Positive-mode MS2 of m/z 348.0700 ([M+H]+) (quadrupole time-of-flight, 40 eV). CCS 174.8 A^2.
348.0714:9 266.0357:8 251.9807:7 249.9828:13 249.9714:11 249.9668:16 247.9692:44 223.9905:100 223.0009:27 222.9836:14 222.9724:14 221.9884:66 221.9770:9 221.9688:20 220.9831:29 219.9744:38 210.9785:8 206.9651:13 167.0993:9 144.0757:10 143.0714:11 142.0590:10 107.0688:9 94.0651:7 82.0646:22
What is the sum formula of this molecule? C16H18BrN3O
Product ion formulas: 249.9714 C10H7BrN2O+, 247.9692 C11H7BrNO+, 221.9770 C9H7BrN2+, 220.9831 C10H8BrN+, 219.9744 C10H7BrN+, 143.0714 C10H9N+, 94.0651 C6H8N+, 82.0646 C5H8N+
Please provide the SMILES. Cc1cc(C(=O)N2CCC(CN)C2)c2cc(Br)ccc2n1
